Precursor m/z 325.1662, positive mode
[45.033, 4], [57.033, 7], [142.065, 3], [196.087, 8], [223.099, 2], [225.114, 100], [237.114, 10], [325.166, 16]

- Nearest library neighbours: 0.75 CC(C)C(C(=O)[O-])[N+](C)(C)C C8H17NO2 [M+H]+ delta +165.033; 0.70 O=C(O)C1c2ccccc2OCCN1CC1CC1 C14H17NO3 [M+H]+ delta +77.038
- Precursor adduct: [M+H]+
- Suggest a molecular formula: C18H20N4O2
- Precursor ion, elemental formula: C18H21N4O2+
- Fragment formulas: 237.114 C14H13N4+, 225.114 C13H13N4+, 196.087 C12H10N3+, 57.033 C3H5O+, 45.033 C2H5O+
- Please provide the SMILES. CN(CC1COCCO1)c1cc(-c2ccccc2)nc2ccnn12
- Instrument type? Orbitrap ID-X
- Which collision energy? 45% (normalized)
